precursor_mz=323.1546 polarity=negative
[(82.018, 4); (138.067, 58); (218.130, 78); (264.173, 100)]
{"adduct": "[M-H]-", "formula": "C15H24N4O2S", "smiles": "CCOC1CC(N(C)CC(=O)Nc2nncs2)C12CCCC2", "instrument": "Bruker timsTOF Pro 2", "collision_energy": "40 eV", "ccs": "183.6"}
